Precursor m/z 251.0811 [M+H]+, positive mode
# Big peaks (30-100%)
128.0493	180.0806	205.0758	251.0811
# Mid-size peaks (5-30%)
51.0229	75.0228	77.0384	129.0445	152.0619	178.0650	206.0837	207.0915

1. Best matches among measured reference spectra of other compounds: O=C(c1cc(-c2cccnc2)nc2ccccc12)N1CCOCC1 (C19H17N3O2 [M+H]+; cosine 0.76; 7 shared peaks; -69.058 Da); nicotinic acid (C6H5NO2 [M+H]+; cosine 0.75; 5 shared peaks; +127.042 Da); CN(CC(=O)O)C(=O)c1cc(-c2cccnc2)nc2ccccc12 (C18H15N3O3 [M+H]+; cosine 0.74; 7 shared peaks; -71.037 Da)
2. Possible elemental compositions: C12H14ClF3 (+0.8 ppm), C7H11F5N2O2 (-1.0 ppm), C15H10N2O2 (-1.6 ppm); 12 CHNOPSFCl formulas within 5 ppm
3. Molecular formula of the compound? C15H10N2O2
4. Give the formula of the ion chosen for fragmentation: C15H11N2O2+
5. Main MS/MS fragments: 207.0915 C14H11N2+, 206.0837 C14H10N2+, 205.0758 C14H9N2+, 128.0493 C9H6N+, 77.0384 C6H5+
6. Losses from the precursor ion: CO2 (carbon dioxide) to 207.0915; CH2O2 (formic acid (or H2O + CO)) to 205.0758
7. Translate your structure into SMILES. O=C(O)c1cc(-c2cccnc2)nc2ccccc12
8. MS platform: Orbitrap ID-X, MSn scans merged into one pseudo-MS2
9. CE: NCE 20/40/60 merged
